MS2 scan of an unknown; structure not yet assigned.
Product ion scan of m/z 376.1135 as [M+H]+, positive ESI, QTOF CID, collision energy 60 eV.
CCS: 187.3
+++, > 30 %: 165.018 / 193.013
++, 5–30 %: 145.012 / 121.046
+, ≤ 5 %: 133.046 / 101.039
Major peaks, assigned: 193.013 C10H6FOS+, 165.018 C9H6FS+
Which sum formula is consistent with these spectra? C18H18FN3O3S
Degree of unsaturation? 11
SMILES: COC1CC(c2nnc(C)o2)N(C(=O)c2sc3ccc(F)cc3c2C)C1
